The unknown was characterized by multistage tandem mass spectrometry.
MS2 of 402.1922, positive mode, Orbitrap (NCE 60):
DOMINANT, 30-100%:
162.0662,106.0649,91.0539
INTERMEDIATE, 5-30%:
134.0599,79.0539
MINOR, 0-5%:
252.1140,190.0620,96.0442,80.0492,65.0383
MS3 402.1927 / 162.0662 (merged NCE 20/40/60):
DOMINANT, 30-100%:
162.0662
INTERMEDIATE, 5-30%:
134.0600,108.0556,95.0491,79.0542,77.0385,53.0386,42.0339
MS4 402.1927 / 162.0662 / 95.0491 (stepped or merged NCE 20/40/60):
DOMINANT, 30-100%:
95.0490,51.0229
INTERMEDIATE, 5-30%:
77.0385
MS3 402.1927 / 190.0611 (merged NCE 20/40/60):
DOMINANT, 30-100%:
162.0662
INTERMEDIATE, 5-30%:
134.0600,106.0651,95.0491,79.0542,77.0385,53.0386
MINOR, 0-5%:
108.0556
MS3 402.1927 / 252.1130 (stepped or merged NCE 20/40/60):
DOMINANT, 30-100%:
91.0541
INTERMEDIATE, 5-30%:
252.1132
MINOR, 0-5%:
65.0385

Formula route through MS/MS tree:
C23H24N5O2+, minus C15H16N2O gives C8H8N3O+
C23H24N5O2+, minus C14H16N2 gives C9H8N3O2+
Adduct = [M+H]+
Formula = C23H23N5O2
Smiles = Cc1nc2cc[nH]n2c(=O)c1CC(=O)N(Cc1ccccc1)C(C)c1ccccn1
